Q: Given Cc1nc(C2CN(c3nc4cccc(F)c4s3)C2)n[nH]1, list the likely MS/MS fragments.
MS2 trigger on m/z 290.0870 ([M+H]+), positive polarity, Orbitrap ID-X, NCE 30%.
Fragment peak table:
110.0708 93
122.0708 44
181.0225 100
290.0869 45
